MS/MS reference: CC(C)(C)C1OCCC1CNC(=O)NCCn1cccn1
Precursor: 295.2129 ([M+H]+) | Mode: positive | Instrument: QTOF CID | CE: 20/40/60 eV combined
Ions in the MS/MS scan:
[
295.2133 / 13% C15H27N4O2+
227.1757 / 23% C12H23N2O2+
184.1343 / 2% C10H18NO2+
158.1548 / 23% C9H20NO+
138.0672 / 100% C6H8N3O+
112.0878 / 64% C5H10N3+
99.0561 / 17% C4H7N2O+
95.0612 / 23% C5H7N2+
87.0557 / 6% C3H7N2O+
81.0704 / 3% C6H9+
70.0291 / 6% C3H4NO+
69.0452 / 6% C3H5N2+
68.0500 / 2% C4H6N+
]
CCS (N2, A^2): 174.8
